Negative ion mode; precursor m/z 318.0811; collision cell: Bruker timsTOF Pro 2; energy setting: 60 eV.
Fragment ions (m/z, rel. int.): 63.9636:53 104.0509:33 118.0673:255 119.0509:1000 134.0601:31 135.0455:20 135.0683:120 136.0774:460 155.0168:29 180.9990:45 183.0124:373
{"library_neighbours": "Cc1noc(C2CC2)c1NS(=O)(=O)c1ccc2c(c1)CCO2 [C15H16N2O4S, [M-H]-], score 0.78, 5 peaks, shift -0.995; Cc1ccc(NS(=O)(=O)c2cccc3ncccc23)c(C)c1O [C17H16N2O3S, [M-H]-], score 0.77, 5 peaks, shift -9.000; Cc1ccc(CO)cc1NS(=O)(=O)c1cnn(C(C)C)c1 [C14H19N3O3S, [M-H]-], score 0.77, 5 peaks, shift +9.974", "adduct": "[M-H]-", "neutral_mass": "319.0878", "candidate_formulas": "C16H17NO4S (+1.7 ppm), C9H14F5N5S (-2.0 ppm), C9H12ClF2N9 (+3.6 ppm), C10H22ClNO6S (+8.6 ppm); 58 CHNOPSFCl formulas within 10 ppm", "formula": "C16H17NO4S", "fragments": "183.0124 C8H7O3S-, 180.9990 C11H3NS-, 136.0774 C8H10NO-, 134.0601 C8H8NO-, 119.0509 C8H7O-, 118.0673 C8H8N-, 104.0509 C7H6N-, 63.9636 O2S-", "smiles": "O=S(=O)(Nc1ccc(CCO)cc1)c1ccc2c(c1)COC2"}
